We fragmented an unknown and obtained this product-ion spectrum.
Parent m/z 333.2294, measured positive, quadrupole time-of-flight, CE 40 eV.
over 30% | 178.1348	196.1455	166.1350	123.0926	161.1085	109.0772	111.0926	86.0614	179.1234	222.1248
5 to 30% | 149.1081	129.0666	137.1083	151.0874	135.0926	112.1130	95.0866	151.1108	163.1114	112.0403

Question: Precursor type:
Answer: [M+H]+
Question: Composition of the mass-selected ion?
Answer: C18H29N4O2+
Question: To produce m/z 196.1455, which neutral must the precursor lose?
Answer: C8H11NO
Question: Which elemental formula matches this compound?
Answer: C18H28N4O2
Question: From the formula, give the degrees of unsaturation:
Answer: 7
Question: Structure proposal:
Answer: Cc1nn(C)c(C)c1C1OCCC1NC(=O)NCC1(C2CC2)CC1
Question: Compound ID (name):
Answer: 3-({[1,1'-bi(cyclopropane)]-1-yl}methyl)-1-[(2R,3S)-2-(1,3,5-trimethyl-1H-pyrazol-4-yl)oxolan-3-yl]urea
